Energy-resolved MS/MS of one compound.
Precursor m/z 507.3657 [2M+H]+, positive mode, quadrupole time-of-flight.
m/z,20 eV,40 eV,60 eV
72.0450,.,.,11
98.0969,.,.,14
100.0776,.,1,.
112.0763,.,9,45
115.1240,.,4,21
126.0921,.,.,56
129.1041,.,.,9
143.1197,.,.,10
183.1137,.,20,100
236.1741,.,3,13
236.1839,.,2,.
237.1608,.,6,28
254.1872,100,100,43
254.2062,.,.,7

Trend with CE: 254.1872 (C13H24N3O2+) dominant early, 183.1137 (C9H15N2O2+) dominant late.
MS2 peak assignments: 254.1872 C13H24N3O2+; 237.1608 C13H21N2O2+; 183.1137 C9H15N2O2+; 143.1197 C7H15N2O+; 126.0921 C7H12NO+; 115.1240 C6H15N2+; 112.0763 C6H10NO+; 98.0969 C6H12N+
Formula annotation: C13H23N3O2
Substance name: (4S,6S)-6-(3,3-dimethylpiperazine-1-carbonyl)-4-methylpiperidin-2-one
Deduced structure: CC1CC(=O)NC(C(=O)N2CCNC(C)(C)C2)C1
